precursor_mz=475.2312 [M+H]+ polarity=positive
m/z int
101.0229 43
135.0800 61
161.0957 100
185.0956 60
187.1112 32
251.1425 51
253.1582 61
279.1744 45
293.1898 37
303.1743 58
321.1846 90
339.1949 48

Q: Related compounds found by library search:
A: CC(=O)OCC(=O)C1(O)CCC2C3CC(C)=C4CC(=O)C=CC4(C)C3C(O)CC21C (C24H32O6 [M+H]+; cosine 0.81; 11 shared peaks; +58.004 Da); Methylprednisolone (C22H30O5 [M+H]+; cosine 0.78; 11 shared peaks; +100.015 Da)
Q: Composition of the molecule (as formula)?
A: C26H34O8
Q: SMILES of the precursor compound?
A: C1CC2C3CC(C)C4=CC(=O)C=CC4(C)C3C(O)CC2(C)C1(O)C(=O)COC(=O)CCC(=O)O
Q: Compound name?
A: Methylprednisolone hemisuccinate
Q: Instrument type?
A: Orbitrap ID-X
Q: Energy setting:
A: NCE 20
